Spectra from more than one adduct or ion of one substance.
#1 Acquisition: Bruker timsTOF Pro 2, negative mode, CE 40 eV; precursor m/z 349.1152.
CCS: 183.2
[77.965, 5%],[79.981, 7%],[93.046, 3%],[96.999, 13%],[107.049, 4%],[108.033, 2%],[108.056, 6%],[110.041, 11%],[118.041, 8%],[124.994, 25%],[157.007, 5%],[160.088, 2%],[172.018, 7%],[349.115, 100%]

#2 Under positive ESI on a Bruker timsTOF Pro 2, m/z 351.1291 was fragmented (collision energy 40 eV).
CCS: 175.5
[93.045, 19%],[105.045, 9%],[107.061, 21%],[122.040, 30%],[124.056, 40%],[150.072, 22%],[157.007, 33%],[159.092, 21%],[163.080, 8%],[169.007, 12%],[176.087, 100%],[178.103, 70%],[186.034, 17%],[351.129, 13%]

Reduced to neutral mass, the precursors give 350.1225 from 349.1152 as [M-H]-; 350.1218 from 351.1291 as [M+H]+.
Formula: C16H19FN4O2S
Fragments: from the [M+H]+ precursor, 178.103 C11H13FN+, 176.087 C11H11FN+, 157.007 C5H5N2O2S+, 124.056 C7H7FN+, 122.040 C7H5FN+
Smiles: NS(=O)(=O)c1cccnc1NCC1CCN(c2ccccc2F)C1
